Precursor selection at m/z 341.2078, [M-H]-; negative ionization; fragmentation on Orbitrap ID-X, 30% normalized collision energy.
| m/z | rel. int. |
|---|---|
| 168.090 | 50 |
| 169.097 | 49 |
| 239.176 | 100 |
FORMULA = C17H30N2O5
SMILES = CCOC(=O)C1OC1C(=O)NC(CC(C)C)C(=O)NCCC(C)C
NAME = Aloxistatin
